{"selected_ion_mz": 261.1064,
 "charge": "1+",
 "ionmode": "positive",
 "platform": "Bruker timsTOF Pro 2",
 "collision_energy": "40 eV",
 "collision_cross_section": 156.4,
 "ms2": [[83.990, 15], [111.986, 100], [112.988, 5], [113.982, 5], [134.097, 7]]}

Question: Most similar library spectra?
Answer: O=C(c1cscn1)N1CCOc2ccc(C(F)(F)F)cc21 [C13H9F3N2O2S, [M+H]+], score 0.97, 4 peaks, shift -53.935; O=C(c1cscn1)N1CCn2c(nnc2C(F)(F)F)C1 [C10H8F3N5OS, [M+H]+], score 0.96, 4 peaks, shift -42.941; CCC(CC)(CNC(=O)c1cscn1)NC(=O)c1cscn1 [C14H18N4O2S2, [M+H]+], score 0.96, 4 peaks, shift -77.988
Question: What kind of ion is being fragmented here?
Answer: [M+H]+
Question: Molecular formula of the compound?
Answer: C14H16N2OS
Question: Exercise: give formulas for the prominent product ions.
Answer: 134.097 C9H12N+, 111.986 C4H2NOS+, 83.990 C3H2NS+
Question: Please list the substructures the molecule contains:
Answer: amide; benzene ring; thiazole
Question: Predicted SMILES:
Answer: c1(C(=O)N(C)c2ccc(C(C)C)cc2)cscn1
